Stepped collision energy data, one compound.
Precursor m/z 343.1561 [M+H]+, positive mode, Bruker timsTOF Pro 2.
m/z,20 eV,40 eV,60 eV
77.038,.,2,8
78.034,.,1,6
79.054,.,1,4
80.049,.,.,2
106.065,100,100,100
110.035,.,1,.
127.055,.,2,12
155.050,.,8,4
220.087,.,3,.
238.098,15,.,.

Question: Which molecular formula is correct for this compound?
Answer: C21H18N4O
Question: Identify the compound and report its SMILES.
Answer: O=C(Nc1ccn(CCc2ccncc2)n1)c1cccc2ccccc12
